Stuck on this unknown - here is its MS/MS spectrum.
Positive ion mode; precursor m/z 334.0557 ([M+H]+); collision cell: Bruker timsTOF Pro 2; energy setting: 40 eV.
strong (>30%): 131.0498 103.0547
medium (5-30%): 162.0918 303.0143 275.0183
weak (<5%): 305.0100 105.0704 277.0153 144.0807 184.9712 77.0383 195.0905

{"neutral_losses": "CH5N (methylamine) to 303.0143", "formula": "C15H16BrN3O", "rdbe": "9", "smiles": "O=C(NC)c1cccc(CCNc2ccc(Br)cn2)c1"}
